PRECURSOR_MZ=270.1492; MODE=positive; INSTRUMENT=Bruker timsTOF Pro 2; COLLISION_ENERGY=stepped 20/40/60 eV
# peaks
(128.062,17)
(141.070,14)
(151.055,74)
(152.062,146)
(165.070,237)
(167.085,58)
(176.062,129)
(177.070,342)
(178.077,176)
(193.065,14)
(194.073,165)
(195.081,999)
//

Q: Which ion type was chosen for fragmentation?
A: [M+H]+
Q: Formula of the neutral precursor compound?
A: C17H19NO2
Q: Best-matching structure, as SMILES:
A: c1ccc(Cc2ccccc2C(=O)NCC(C)O)cc1
Q: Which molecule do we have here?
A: 2-benzyl-N-(2-hydroxypropyl)benzamide
